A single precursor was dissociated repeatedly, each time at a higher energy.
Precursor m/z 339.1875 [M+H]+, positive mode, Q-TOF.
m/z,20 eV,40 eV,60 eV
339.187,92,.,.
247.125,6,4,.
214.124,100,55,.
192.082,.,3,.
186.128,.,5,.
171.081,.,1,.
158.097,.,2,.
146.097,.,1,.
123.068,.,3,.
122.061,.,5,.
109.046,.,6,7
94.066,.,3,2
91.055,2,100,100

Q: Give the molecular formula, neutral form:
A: C21H23FN2O
Q: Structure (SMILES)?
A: O=C(NCc1cccc(F)c1)C1C2CC1CN(Cc1ccccc1)C2
